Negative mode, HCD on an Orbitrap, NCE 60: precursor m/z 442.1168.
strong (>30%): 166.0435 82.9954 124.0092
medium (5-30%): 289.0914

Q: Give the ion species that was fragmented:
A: [M-H]-
Q: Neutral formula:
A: C21H22FN5OS2
Q: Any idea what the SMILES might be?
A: O=C(CSc1cc(N2CCN(c3ccccc3F)CC2)ncn1)NCc1cccs1
